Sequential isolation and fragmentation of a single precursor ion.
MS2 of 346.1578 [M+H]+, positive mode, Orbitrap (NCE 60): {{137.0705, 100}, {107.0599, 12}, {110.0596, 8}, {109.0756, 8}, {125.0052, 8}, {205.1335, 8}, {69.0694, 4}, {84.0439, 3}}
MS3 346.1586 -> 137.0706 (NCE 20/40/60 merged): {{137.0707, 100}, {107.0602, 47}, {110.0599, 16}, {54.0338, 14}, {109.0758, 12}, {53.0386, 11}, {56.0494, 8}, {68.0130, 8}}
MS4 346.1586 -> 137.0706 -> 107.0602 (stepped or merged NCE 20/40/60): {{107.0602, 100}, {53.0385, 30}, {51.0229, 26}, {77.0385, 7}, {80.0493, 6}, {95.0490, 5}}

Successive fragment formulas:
C18H24N3O2S+ -(C11H15NOS)-> C7H9N2O+ -(CH2O)-> C6H7N2+
FORMULA	C18H23N3O2S
SMILES	Cc1csc(C(=O)NCc2nn(C3CCCC3)c3c2COCC3)c1
